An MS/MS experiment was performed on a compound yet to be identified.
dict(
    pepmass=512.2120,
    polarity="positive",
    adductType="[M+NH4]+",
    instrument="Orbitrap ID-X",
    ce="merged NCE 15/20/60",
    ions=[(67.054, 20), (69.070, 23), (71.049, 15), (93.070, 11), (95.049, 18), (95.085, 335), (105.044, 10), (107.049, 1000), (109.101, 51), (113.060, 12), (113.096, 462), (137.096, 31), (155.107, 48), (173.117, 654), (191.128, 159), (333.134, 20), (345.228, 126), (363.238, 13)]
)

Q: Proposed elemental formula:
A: C24H30O11
Q: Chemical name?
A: challenge-204
Q: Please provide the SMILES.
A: CC(O)C(O)(Cc1ccc(O)cc1)C(=O)OCc1ccc(OC2OC(CO)C(O)C(O)C2O)cc1
